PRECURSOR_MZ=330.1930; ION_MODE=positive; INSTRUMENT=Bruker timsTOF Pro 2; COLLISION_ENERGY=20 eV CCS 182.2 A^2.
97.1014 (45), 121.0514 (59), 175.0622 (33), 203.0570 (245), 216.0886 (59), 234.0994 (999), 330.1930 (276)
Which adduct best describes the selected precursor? [M+H]+. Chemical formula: C17H23N5O2. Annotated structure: CC1CCCCC1N(C)C(=O)CCc1nc(-c2ncccn2)no1.
